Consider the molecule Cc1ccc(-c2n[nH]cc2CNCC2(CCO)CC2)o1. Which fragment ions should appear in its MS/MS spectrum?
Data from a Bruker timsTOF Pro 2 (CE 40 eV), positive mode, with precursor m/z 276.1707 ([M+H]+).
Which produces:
79.054 9
106.065 34
116.050 17
118.053 11
119.061 13
133.076 66
134.060 8
161.071 100
CCS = 163.7
